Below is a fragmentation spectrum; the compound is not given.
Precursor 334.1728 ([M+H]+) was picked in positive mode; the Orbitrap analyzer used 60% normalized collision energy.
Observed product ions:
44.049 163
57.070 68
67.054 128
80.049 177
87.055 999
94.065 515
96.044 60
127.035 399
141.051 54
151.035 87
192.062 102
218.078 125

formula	C18H21F2N3O
smiles	CC(C)(C)NC(=O)N1CCn2cccc2C1c1ccc(F)c(F)c1
